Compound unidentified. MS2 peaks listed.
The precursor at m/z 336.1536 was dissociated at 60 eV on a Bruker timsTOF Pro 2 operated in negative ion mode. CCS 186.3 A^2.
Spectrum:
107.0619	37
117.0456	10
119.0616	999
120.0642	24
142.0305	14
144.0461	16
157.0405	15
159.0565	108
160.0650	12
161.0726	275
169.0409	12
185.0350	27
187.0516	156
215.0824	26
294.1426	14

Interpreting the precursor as [M-H]- gives M = 336.1536 + 1.0073, i.e. 337.1609 Da.
At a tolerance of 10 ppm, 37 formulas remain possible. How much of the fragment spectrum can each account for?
C10H21F2N9S 0.0 ppm, 100%
C12H19N9O3 -0.6 ppm, 100%
C17H21F2N3O2 +2.1 ppm, 100%
C15H26F2NO3P -2.8 ppm, 100%
Product-ion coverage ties C17H21F2N3O2 with C12H19N9O3; formula assigned as C17H21F2N3O2 (+2.1 ppm, RDBE 8).
Major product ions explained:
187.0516 C10H7N2O2-, loss of C7H13F2N
161.0726 C9H9N2O-, loss of C8H11F2NO
159.0565 C9H7N2O-, loss of C8H13F2NO
119.0616 C7H7N2-, loss of C10H13F2NO2
107.0619 C6H7N2-, loss of C11H13F2NO2
Substructures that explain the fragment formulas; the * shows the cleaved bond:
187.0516 *C(=O)Nc1ccc2c(c1)NC(=O)CC2
161.0726 *Nc1ccc2c(c1)NC(=O)CC2
159.0565 *Nc1ccc2c(c1)NC(=O)CC2
These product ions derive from O=C1CCc2ccc(NC(=O)C3CCN(CC(F)F)CC3)cc2N1, molecular formula C17H21F2N3O2.
